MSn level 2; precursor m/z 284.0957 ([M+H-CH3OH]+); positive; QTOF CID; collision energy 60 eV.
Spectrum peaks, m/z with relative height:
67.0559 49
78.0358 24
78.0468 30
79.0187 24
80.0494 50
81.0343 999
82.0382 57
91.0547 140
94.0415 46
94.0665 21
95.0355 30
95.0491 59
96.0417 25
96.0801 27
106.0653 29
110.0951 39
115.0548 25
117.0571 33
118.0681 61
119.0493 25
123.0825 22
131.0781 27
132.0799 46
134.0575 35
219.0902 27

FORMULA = C14H21NO5S
SMILES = O=S1(=O)CCN(C(=O)c2ccc(COC)o2)CCC1(C)C
